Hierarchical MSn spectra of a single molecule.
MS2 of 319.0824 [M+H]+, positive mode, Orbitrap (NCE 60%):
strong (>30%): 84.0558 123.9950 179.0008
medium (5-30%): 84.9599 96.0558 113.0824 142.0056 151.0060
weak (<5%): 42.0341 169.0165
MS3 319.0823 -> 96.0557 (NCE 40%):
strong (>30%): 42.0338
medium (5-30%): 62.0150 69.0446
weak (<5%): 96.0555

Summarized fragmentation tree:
C12H12ClN8O+ -(C8H6ClN5O)-> C4H6N3+
1. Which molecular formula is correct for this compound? C12H11ClN8O
2. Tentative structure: Cn1cnnc1CNC(=O)c1ccc(-n2cnnn2)cc1Cl
